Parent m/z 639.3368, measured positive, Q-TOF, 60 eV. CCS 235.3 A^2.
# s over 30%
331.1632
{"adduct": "[2M+Na]+", "formula": "C16H24N2O4", "precursor_ion": "C32H48N4NaO8+"}
